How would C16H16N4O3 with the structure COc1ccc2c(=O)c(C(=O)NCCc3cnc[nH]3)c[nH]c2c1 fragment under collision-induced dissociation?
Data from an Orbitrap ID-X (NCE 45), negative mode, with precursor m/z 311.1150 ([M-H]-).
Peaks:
110.0718:0.53 [C5H8N3-]|159.0319:0.32|174.0552:1.00 [C10H8NO2-]|186.0189:0.12 [C10H4NO3-]|199.0508:0.07 [C11H7N2O2-]
202.0375:0.24 [C10H6N2O3-]|203.0452:0.14 [C10H7N2O3-]|215.0456:0.13 [C11H7N2O3-]|216.0532:0.07 [C11H8N2O3-]|217.0609:0.44 [C11H9N2O3-]
296.0908:0.35 [C15H12N4O3-]|311.1143:0.16 [C16H15N4O3-]
